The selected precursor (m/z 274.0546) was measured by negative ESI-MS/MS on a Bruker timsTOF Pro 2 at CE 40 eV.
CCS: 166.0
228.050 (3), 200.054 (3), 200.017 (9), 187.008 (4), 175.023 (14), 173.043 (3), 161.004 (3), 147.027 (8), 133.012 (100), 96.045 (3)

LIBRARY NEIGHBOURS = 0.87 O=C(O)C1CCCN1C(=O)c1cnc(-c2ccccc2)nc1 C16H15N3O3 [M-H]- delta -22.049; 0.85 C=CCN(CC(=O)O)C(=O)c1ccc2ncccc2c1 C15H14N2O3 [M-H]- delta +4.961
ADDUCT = [M-H]-
NEUTRAL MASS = 275.0616
FORMULA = C14H13NO3S
FRAGMENTS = 200.017 C11H6NOS-, 175.023 C10H7OS-, 133.012 C8H5S-
SMILES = OC(=O)CN(C(=O)c1ccc2sccc2c1)C1CC1
NAME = 2-[1-(1-benzothiophen-5-yl)-N-cyclopropylformamido]acetic acid
